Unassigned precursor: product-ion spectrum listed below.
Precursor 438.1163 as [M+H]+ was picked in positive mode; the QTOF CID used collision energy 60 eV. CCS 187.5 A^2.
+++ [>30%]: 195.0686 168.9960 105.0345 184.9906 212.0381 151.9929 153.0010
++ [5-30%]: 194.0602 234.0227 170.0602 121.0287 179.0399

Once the [M+H]+ adduct is accounted for, M = 438.1163 - 1.0073 = 437.1090 Da.
10 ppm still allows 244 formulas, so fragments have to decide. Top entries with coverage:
C17H15ClF3N9 -0.2 ppm, 100%
C20H19N7OS2 -0.5 ppm, 100%
C19H23N3O5S2 +2.5 ppm, 100%
The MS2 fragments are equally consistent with C19H23N3O5S2 and with C17H15ClF3N9; C19H23N3O5S2 is the formula (+2.5 ppm, RDBE 10).
Product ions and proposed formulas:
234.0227 C11H8NO3S+, loss of C8H16N2O2S
212.0381 C9H10NO3S+, loss of C10H14N2O2S
194.0602 C13H8NO+, loss of C6H16N2O4S2
179.0399 C9H9NOS+, loss of C10H15N2O4S
168.9960 C7H5O3S+, loss of C12H19N3O2S
153.0010 C7H5O2S+, loss of C12H19N3O3S
105.0345 C7H5O+, loss of C12H19N3O4S2; benzoyl
Fragment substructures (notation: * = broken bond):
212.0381 *C(=O)c1cccc(S(=O)(=O)N(C)C)c1
194.0602 *c1ccc(NC(=O)c2cccc(*)c2)cc1
168.9960 *C(=O)c1cccc(S(*)(=O)=O)c1
105.0345 *C(=O)c1cccc(*)c1
Everything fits O=S(=O)(c1cccc(C(=O)Nc2ccc(S(=O)(=O)N3CCCC3)cc2)c1)N(C)C, a C19H23N3O5S2 molecule.
